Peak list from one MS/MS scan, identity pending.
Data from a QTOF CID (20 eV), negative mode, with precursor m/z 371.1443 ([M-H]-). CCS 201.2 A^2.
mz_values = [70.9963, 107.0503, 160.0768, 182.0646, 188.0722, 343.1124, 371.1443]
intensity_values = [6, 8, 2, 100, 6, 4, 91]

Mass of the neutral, [M-H]- basis: 371.1443 + 1.0073 = 372.1516 Da
Formula: C20H24N2O3S, +2.2 ppm, RDBE 10 (one of 96 candidates at 10 ppm).
Observed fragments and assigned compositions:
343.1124 C18H19N2O3S-, loss of ethylene (C2H4)
188.0722 C11H10NO2-, loss of C9H13NOS
182.0646 C9H12NOS-, loss of C11H11NO2
107.0503 C7H7O-, loss of C13H16N2O2S
Here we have 4-methyl-N-[(4R)-8-methyl-3,4-dihydro-2H-1-benzopyran-4-yl]-2-(oxan-3-yl)-1,3-thiazole-5-carboxamide, C20H24N2O3S, whose SMILES is s1c(C2CCCOC2)nc(C)c1C(=O)NC1CCOc2c(C)cccc21.
